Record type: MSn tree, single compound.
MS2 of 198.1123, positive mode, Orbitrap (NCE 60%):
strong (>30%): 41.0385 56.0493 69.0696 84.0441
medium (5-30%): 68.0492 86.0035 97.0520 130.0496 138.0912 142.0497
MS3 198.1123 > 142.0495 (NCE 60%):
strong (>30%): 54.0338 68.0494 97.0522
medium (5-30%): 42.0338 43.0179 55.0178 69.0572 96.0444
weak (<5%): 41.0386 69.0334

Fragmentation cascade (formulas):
C10H16NO3+ -(C4H8)-> C6H8NO3+
ADDUCT	[M+H]+
FORMULA	C10H15NO3
SMILES	O=C(O)C1CC(=O)N(C2CCCC2)C1
NAME	1-cyclopentyl-5-oxopyrrolidine-3-carboxylic acid
